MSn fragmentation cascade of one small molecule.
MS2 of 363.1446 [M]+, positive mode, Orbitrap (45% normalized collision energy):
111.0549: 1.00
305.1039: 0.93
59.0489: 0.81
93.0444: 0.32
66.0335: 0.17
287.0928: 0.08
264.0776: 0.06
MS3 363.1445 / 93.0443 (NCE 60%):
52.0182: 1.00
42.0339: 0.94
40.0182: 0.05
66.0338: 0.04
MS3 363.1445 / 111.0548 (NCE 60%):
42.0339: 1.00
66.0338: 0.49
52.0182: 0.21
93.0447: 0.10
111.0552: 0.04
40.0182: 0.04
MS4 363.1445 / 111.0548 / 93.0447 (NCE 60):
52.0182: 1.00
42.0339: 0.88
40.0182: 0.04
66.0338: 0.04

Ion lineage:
C20H19N4O3+, minus C15H14N2O3 gives C5H5N2+
Question: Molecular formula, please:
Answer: C20H19N4O3+
Question: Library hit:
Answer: Sepantronium
Question: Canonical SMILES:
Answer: c1cccc2c1C(=O)c1c([n+](Cc3cnccn3)c(C)n1CCOC)C2=O
